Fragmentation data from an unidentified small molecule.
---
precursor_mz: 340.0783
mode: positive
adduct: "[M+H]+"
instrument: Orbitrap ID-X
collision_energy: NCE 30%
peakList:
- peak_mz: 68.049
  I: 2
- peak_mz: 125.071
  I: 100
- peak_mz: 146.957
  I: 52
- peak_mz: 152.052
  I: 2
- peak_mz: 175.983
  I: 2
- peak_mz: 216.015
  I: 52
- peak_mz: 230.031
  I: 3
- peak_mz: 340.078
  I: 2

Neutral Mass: 339.0711
Fragments: 216.015 C8H10NO2S2+, 146.957 C4H3O2S2+, 125.071 C6H9N2O+
Formula: C14H17N3O3S2
Rdbe: 8
Groups: sulfonamide; pyrrolidine; thiophene; pyrimidine
Smiles: Cc1cc(C)nc(OC2CCN(S(=O)(=O)c3cccs3)C2)n1
